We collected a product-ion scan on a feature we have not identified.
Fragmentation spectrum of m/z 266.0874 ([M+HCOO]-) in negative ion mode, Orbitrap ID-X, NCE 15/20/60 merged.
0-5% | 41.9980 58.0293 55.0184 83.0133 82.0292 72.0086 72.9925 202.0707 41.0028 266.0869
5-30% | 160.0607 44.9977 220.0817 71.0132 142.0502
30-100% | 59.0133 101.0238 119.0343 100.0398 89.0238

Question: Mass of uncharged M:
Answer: 221.0899
Question: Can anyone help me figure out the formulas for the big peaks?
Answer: 220.0817 C8H14NO6-; 160.0607 C6H10NO4-; 119.0343 C4H7O4-; 101.0238 C4H5O3-; 100.0398 C4H6NO2-; 89.0238 C3H5O3-; 71.0132 C3H3O2-; 59.0133 C2H3O2-
Question: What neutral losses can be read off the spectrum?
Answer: CH2O2 (formic acid from the adduct) to 220.0817
Question: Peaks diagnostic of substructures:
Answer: 41.9980 = cyanate
Question: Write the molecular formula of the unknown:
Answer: C8H15NO6
Question: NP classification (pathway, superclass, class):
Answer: Carbohydrates; Aminosugars and aminoglycosides; Aminosugars
Question: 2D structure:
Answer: CC(=O)NC(C=O)C(O)C(O)C(O)CO
Question: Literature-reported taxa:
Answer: Phaseolus vulgaris, Homo sapiens
